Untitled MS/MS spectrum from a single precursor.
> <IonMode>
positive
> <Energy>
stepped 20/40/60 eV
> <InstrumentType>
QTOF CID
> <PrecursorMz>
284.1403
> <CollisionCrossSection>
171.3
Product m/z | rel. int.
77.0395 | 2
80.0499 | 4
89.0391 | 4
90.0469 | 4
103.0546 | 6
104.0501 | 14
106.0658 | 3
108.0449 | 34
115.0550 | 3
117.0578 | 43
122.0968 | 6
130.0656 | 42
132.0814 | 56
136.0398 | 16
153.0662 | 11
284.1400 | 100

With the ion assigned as [M+H]+, the free molecule has mass 284.1403 - 1.0073 = 283.1330.
20 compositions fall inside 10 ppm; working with C16H17N3O2 (+3.3 ppm; RDBE 10).
Which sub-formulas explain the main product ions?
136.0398 C7H6NO2+, loss of C9H12N2
132.0814 C9H10N+, loss of C7H8N2O2
130.0656 C9H8N+, loss of C7H10N2O2
117.0578 C8H7N+, loss of C8H11N2O2
108.0449 C6H6NO+, loss of C10H12N2O
Rough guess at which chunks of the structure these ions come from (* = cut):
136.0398 *C(=O)c1cc(C)cc(O)n1
132.0814 *CC1(c2ccncc2)CC1
130.0656 *CC1(c2ccncc2)CC1
117.0578 *C1(c2ccncc2)CC1
Identified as 6-hydroxy-4-methyl-N-{[1-(pyridin-4-yl)cyclopropyl]methyl}pyridine-2-carboxamide (C16H17N3O2); SMILES: Cc1cc(O)nc(C(=O)NCC2(c3ccncc3)CC2)c1
